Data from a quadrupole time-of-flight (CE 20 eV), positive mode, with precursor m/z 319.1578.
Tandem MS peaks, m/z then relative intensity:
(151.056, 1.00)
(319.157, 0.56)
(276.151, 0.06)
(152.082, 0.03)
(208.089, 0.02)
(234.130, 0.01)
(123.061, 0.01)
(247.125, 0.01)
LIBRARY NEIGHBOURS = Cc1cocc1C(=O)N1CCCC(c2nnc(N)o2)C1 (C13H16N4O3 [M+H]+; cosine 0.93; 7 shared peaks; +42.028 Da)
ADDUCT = [M+H]+
CANDIDATE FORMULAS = C11H22F4N4S (+1.2 ppm), C16H22N4OS (-2.9 ppm), C16H19FN4O2 (+4.1 ppm), C9H16F2N10O (+9.0 ppm); 36 CHNOPSFCl formulas within 10 ppm
FORMULA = C16H19FN4O2
NEUTRAL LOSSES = CHNO (isocyanic acid) to 276.151
SMILES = Cc1cc(C(=O)N2CCCC(c3nnc(N)o3)C2)cc(C)c1F
